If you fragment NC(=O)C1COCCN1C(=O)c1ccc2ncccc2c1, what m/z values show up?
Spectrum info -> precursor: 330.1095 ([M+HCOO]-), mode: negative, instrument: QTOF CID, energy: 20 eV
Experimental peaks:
Major: 172.0398	284.1041
Moderate: 236.0838	254.0910
Minor: 128.0483	171.0540	171.0592	266.0938
Ion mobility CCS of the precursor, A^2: 171.9
